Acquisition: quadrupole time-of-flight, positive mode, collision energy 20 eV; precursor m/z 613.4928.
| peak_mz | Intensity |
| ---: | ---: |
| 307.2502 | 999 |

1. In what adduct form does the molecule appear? [2M+H]+
2. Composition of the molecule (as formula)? C17H30N4O
